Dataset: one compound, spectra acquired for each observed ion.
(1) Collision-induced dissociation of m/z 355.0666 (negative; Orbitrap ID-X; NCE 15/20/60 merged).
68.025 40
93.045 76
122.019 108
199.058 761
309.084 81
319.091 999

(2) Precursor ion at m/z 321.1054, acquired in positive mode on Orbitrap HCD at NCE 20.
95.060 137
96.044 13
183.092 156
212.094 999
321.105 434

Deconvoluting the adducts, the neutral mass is 320.0972 from 355.0666 as [M+Cl]-; 320.0981 from 321.1054 as [M+H]+.
Proposed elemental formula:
C19H16N2OS
Assign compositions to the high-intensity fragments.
from the [M+Cl]- precursor, 319.091 C19H15N2OS-; 199.058 C13H11S-; 122.019 C7H6S-; 93.045 C5H5N2-
Structure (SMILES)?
O=C(Nc1ccncc1)C(Sc1ccccc1)c1ccccc1
